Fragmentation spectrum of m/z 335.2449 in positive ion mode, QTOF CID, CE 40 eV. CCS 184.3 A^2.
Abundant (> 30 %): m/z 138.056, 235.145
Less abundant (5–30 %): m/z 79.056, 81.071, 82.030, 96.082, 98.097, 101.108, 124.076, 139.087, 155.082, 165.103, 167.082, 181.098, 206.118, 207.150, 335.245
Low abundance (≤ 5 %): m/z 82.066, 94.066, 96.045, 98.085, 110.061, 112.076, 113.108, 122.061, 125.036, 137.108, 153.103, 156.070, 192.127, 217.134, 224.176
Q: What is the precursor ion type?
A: [M+H]+
Q: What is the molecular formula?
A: C18H30N4O2
Q: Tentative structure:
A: CC(C)c1cc(C(=O)N2CCCCC(N3CCN(C)CC3)C2)no1
